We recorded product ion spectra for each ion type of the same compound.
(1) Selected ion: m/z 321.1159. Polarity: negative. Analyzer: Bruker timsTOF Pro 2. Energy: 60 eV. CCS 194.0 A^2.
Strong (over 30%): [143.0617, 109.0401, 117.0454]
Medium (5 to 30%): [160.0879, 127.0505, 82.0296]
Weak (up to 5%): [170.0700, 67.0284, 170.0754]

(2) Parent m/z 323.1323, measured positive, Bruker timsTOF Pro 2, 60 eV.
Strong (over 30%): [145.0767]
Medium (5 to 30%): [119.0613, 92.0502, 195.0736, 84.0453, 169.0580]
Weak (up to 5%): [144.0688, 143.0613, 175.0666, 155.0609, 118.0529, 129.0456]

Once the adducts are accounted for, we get 322.1232 from 321.1159 as [M-H]-; 322.1250 from 323.1323 as [M+H]+.
Question: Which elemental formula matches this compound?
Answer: C15H16F2N4O2
Question: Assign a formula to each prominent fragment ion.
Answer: from the [M-H]- precursor, 160.0879 C9H10N3-, 143.0617 C9H7N2-, 127.0505 C5H7N2O2-, 117.0454 C7H5N2-, 109.0401 C5H5N2O-
Question: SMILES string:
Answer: CC(NC(=O)C1CCC(=O)N1)c1nc2ccccc2n1C(F)F
